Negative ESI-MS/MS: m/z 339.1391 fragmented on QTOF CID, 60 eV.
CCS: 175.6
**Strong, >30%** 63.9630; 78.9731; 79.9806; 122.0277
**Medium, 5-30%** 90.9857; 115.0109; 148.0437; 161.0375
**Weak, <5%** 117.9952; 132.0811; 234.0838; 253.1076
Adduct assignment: [M-H]-
Proposed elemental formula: C16H24N2O4S
So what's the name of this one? 2-{[4-(propane-1-sulfonamido)piperidin-1-yl]methyl}benzoic acid
Propose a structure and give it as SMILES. CCCS(=O)(=O)NC1CCN(Cc2ccccc2C(=O)O)CC1
